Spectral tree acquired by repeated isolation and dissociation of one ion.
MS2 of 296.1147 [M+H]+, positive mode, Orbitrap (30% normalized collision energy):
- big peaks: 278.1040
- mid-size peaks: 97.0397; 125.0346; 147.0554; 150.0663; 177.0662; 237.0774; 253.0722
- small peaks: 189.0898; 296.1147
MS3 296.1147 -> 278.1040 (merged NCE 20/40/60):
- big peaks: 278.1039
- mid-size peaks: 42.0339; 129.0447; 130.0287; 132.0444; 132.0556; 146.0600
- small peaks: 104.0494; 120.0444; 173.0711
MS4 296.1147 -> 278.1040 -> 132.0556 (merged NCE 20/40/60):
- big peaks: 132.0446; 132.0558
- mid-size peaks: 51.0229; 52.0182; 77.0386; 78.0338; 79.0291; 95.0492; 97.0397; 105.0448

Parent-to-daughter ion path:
C15H14N5O2+ -(H2O)-> C15H12N5O+ -(C8H6N2O)-> C7H6N3+
What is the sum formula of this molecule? C15H13N5O2. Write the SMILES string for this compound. CN(Cc1nc(=O)c2ccccc2[nH]1)C(=O)c1cnccn1.
